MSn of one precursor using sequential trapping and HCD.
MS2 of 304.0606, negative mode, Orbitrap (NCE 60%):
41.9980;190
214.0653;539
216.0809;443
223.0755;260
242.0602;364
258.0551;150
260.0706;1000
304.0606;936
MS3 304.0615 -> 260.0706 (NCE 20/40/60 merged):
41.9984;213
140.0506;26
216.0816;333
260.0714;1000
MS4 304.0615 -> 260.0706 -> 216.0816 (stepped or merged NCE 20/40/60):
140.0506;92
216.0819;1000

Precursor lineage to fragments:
C18H10NO4- -(CO2)-> C17H10NO2- -(CO2)-> C16H10N-
Q: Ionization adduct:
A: [M-H]-
Q: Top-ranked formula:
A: C18H11NO4
Q: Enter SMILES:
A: O=C1NC(=O)c2c(O)c(-c3ccccc3)c(O)c3cccc1c23
